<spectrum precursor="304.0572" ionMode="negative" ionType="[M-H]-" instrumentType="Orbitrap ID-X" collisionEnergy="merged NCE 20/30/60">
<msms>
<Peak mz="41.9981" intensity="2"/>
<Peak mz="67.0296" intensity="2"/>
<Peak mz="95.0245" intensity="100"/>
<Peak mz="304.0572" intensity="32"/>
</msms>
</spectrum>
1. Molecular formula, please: C11H13F2N3O3S
2. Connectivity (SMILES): C1(F)(F)CCC(C(=O)NS(=O)(=O)c2cnccn2)CC1
